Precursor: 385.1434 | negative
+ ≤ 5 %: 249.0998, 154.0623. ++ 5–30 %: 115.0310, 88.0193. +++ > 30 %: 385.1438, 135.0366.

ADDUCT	[M-H]-
FORMULA	C18H19FN6O3
GROUPS	amide; pyridine; pyrrolidine; imidazole; pyrimidine; aryl fluoride
SMILES	c1(N2CCC(NC(=O)c3ncc4c(F)cccn34)C2)cc(=O)n(C)c(=O)n1C
INSTRUMENT	Bruker timsTOF Pro 2
COLLISION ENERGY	20/40/60 eV combined
CCS	196.2
